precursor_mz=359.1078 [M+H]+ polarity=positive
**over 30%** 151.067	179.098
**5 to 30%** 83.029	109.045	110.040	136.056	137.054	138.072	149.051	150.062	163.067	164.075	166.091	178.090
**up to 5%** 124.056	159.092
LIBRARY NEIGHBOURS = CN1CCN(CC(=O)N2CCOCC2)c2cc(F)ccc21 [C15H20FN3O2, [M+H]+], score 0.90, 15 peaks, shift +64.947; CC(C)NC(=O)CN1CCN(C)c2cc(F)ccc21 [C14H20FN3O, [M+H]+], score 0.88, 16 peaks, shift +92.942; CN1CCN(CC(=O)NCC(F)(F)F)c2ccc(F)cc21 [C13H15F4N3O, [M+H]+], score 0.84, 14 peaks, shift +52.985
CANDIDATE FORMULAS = C18H16ClFN4O (+2.4 ppm), C20H16F2O4 (-3.2 ppm), C8H19F5N6S2 (-7.7 ppm); 118 CHNOPSFCl formulas within 10 ppm
FORMULA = C18H16ClFN4O
FRAGMENTS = 179.098 C10H12FN2+; 166.091 C9H11FN2+; 164.075 C9H9FN2+; 163.067 C9H8FN2+; 151.067 C8H8FN2+; 149.051 C8H6FN2+; 138.072 C8H9FN+; 110.040 C6H5FN+
SMILES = CN1CCN(Cc2nnc(-c3ccccc3Cl)o2)c2ccc(F)cc21
INSTRUMENT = Bruker timsTOF Pro 2
COLLISION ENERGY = 60 eV
CCS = 182.8
